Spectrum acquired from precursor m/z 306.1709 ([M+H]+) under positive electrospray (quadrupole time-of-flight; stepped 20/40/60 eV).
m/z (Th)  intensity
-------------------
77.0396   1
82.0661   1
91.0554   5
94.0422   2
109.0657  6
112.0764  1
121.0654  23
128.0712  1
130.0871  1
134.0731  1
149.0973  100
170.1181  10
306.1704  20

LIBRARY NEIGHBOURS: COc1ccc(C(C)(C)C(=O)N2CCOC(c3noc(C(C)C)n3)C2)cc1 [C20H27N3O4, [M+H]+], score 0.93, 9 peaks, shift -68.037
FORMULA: C17H23NO4
FRAGMENTS: 170.1181 C9H16NO2+, 149.0973 C10H13O+, 121.0654 C8H9O+
SMILES: COc1ccc(C(C)(C)C(=O)N2CCC(C(=O)O)CC2)cc1
NAME: 1-[2-(4-methoxyphenyl)-2-methylpropanoyl]piperidine-4-carboxylic acid
